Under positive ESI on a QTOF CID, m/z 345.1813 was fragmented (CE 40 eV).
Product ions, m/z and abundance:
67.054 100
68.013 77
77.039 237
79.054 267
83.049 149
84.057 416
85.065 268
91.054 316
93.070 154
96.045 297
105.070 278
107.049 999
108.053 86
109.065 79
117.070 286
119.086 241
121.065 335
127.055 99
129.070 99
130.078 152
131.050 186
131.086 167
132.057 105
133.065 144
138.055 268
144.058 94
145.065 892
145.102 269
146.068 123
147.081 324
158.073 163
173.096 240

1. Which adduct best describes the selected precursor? [M+H]+
2. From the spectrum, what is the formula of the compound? C19H24N2O4
3. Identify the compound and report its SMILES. CCc1noc(C)c1C(=O)NCc1cccc(OCC2CCCO2)c1
